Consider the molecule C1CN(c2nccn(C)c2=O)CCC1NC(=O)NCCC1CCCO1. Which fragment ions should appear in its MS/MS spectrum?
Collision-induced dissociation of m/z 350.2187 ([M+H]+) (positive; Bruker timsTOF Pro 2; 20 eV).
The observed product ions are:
less abundant, 5 to 30%: 192.114 [C10H14N3O+] / 209.140 [C10H17N4O+] / 350.219 [C17H28N5O3+] | abundant, over 30%: 116.107 [C6H14NO+] / 235.120 [C11H15N4O2+]
